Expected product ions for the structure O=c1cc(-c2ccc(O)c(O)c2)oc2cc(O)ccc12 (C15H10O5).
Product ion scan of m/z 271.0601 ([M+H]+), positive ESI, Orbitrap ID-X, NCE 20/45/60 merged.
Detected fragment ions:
MAJOR: m/z 271.0604 [C15H11O5+]
MODERATE: m/z 137.0233	225.0549 [C14H9O3+]	215.0706	197.0598	141.0699	169.0650	89.0383
